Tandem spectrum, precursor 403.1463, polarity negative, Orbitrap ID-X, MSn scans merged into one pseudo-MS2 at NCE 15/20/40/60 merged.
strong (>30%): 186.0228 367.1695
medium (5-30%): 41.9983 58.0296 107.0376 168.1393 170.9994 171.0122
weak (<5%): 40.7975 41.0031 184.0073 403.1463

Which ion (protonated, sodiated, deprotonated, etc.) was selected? [M+Cl]-
Exact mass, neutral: 368.1770
Candidate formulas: C18H28N2O4S (-0.2 ppm), C11H25F5N6S (-3.4 ppm), C11H25FN8O3S (+4.0 ppm), C13H23F3N6O3 (-4.0 ppm); 35 CHNOPSFCl formulas within 5 ppm
Give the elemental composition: C18H28N2O4S
Fragment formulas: 367.1695 C18H27N2O4S-, 186.0228 C7H8NO3S-, 171.0122 C7H7O3S-, 168.1393 C10H18NO-, 58.0296 C2H4NO-
Unsaturation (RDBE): 6
Structure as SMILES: COc1ccc(S(=O)(=O)NCCC(=O)NC2CCCCCCC2)cc1
